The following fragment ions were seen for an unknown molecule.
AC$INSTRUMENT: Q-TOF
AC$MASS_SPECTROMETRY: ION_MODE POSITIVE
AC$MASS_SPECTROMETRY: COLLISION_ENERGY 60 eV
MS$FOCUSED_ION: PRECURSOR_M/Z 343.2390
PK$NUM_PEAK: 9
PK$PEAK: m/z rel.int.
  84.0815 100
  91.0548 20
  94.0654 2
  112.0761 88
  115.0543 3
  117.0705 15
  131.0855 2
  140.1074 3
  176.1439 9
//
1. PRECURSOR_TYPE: [M+H]+
2. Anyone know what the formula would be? C21H30N2O2
3. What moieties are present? amide, benzene ring, piperidine
4. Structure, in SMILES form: CCC(=O)N1CCCC(C(=O)N2CCCCC2Cc2ccccc2)C1
